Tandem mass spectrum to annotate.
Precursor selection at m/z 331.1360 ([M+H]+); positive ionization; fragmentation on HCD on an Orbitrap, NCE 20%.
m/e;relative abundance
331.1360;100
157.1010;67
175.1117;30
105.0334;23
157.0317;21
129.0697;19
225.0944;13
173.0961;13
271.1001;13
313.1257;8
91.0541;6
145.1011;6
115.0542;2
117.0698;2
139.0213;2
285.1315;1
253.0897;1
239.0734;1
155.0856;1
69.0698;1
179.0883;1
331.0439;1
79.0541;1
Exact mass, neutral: 330.1290. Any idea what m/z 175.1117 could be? C12H15O+. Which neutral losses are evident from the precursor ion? H2O (water) to 313.1257. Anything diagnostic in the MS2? 105.0334 = benzoyl. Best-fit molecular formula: C19H22O3S. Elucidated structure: Cc1ccc(S(=O)(=O)CCCCCC(=O)c2ccccc2)cc1. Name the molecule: 6-[(4-methylphenyl)sulfonyl]-1-phenyl-1-hexanone.
